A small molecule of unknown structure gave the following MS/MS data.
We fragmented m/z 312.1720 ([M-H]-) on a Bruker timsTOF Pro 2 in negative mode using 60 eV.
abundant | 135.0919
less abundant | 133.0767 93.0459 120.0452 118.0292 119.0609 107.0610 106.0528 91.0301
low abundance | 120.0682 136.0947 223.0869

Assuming [M-H]-, what neutral mass results? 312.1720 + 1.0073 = 313.1793 Da.
Mass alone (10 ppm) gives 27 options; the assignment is C18H23N3O2, error +0.8 ppm, RDBE 9.
With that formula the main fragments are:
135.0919 C8H11N2-, loss of C10H11NO2
133.0767 C8H9N2-, loss of C10H13NO2
120.0452 C7H6NO-, loss of C11H16N2O
119.0609 C7H7N2-, loss of C11H15NO2
118.0292 C7H4NO-, loss of C11H18N2O
93.0459 C5H5N2-, loss of C13H17NO2
91.0301 C5H3N2-, loss of C13H19NO2
Fragment-to-structure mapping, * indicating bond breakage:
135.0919 *c1cnc(C(C)C)nc1C
133.0767 *c1cnc(C(C)C)nc1C
120.0452 *NCc1ccc(O*)cc1
118.0292 *NCc1ccc(O*)cc1
Best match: CCOc1ccc(CNC(=O)c2cnc(C(C)C)nc2C)cc1 [C18H23N3O2]
